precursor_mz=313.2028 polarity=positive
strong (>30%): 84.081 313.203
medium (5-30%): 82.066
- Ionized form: [M+H]+
- So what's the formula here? C18H24N4O
- Exercise: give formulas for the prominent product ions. 84.081 C5H10N+; 82.066 C5H8N+
- Which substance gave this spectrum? 1-methyl-N-[1-phenyl-5-(propan-2-yl)-1H-pyrazol-4-yl]pyrrolidine-2-carboxamide
- Candidate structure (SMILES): c1cccc(-n2ncc(NC(=O)C3CCCN3C)c2C(C)C)c1
- Instrument: Bruker timsTOF Pro 2
- Collision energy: 20/40/60 eV combined
- Collision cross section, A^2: 178.7
